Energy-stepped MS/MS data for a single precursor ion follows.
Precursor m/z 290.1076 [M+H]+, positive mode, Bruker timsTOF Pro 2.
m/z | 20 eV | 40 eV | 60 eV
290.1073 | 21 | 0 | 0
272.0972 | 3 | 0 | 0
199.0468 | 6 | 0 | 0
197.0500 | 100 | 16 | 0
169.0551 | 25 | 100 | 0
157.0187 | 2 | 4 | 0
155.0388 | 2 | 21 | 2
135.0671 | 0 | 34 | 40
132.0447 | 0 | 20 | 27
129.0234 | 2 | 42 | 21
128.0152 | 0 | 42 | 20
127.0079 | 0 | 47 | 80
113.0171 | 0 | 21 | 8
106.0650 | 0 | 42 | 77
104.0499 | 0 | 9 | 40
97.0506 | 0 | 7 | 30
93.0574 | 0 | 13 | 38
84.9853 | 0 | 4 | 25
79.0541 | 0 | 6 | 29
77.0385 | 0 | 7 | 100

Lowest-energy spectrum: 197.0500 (C7H9N4OS+) on top. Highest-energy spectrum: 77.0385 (C6H5+) on top.
FRAGMENTS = 197.0500 C7H9N4OS+, 169.0551 C6H9N4S+, 155.0388 C5H7N4S+, 132.0447 C8H6NO+, 129.0234 C3H5N4S+, 127.0079 C3H3N4S+, 106.0650 C7H8N+, 104.0499 C7H6N+
FORMULA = C13H15N5OS
SMILES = C=CCn1c(N)nnc1SCC(=O)Nc1ccccc1
NAME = 2-{[5-amino-4-(prop-2-en-1-yl)-4H-1,2,4-triazol-3-yl]sulfanyl}-N-phenylacetamide
